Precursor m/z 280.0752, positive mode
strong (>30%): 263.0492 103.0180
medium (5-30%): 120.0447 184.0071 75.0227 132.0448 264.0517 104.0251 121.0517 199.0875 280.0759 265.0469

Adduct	[M+H]+
Neutral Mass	279.0678
Candidate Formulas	C10H7F2N7O (-0.3 ppm), C12H13N3O3S (+0.6 ppm), C7H16F2NO6P (-1.5 ppm), C11H15ClFNO4 (+2.0 ppm), C9H12ClF2N5O (-6.9 ppm); 41 CHNOPSFCl formulas within 10 ppm
Formula	C12H13N3O3S
Neutral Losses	H3N (ammonia) to 263.0492
Rdbe	8
Smiles	O=S(=O)(c1ccc(C(N)=O)cc1)N1CC(C)(C#N)C1
Instrument	Bruker timsTOF Pro 2
Collision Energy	20/40/60 eV combined
Ccs	157.3
